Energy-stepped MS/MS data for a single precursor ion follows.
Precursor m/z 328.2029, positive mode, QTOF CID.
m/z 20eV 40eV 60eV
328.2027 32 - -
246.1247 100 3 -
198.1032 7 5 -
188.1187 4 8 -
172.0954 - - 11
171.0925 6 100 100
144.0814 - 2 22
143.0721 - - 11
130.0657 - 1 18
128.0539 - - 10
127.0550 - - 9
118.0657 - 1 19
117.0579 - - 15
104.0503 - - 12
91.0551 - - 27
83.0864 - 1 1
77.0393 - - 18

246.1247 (C13H16N3O2+) is most intense at low collision energy but is overtaken by 171.0925 (C11H11N2+) at high collision energy.
1. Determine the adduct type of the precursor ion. [M+H]+
2. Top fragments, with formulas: 246.1247 C13H16N3O2+; 171.0925 C11H11N2+; 118.0657 C8H8N+; 117.0579 C8H7N+; 104.0503 C7H6N+; 91.0551 C7H7+; 77.0393 C6H5+
3. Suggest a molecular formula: C19H25N3O2
4. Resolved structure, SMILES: O=C(COC1CCCCC1)NCCc1ccn(-c2ccccc2)n1
